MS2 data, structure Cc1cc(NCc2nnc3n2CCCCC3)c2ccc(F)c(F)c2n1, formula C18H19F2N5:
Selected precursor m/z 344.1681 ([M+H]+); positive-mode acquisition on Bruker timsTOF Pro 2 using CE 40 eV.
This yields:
- 138.1034; 11 (C7H12N3+)
- 150.1035; 6 (C8H12N3+)
- 187.0673; 4 (C11H8FN2+)
- 207.0737; 100 (C11H9F2N2+)
CCS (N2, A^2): 185.4
